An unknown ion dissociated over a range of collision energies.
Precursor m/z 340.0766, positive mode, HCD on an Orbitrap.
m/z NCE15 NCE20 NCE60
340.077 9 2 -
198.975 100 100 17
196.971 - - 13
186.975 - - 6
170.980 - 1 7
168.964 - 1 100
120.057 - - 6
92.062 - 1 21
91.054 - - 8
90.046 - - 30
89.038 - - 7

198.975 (C8H8BrO+) rules the low-energy spectrum, and 168.964 (C7H6Br+) rules the high-energy one.
Adduct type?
[M+H]+
Which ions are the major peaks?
198.975 C8H8BrO+; 168.964 C7H6Br+; 92.062 C7H8+; 90.046 C7H6+
Top-ranked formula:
C13H18BrN5O
Structure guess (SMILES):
CCCCn1nnc(NCc2cc(Br)ccc2OC)n1
